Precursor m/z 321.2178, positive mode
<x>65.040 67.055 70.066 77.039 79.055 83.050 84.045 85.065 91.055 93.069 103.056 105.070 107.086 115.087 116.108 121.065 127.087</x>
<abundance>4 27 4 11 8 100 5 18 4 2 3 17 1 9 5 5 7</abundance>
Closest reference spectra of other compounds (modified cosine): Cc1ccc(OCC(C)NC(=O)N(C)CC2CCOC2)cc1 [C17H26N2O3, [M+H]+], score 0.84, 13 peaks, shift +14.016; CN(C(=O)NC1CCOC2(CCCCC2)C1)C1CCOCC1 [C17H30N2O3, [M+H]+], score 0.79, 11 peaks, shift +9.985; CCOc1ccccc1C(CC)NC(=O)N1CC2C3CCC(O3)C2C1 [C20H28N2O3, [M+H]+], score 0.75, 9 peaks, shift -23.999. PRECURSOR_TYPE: [M+H]+. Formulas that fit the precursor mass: C18H28N2O3 (+1.7 ppm), C13H29ClN6O (+4.3 ppm), C16H27F3N2O (+9.3 ppm), C13H26F2N6O (-9.7 ppm); 15 CHNOPSFCl formulas within 10 ppm. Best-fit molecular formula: C18H28N2O3. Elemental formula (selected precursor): C18H29N2O3+. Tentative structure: Cc1cccc(C)c1OCC(C)NC(=O)N(C)C1CCOCC1. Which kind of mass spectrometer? Bruker timsTOF Pro 2. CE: 60 eV. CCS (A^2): 182.3.
